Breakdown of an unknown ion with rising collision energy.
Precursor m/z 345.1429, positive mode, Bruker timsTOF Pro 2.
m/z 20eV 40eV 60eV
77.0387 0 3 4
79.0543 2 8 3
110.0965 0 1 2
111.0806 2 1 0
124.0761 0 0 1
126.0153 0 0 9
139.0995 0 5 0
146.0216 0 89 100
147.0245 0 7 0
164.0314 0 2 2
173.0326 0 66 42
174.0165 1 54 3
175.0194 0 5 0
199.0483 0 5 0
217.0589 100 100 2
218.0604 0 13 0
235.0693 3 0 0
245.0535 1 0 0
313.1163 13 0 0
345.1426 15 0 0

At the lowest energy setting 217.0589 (C9H8F3N2O+) is the base peak; at the highest, 146.0216 (C6H3F3N+) is.
ADDUCT: [M+H]+
FRAGMENTS: 313.1163 C15H16F3N2O2+, 217.0589 C9H8F3N2O+, 174.0165 C7H3F3NO+, 173.0326 C7H4F3N2+, 146.0216 C6H3F3N+
FORMULA: C16H19F3N2O3
SMILES: C1CN(C(=O)c2ccc(C(F)(F)F)cn2)C2CC(OC)CCC2O1
